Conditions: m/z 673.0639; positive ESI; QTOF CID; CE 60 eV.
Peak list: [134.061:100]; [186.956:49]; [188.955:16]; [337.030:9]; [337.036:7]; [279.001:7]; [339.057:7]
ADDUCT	[2M+H]+
FORMULA	C15H14BrFN2O
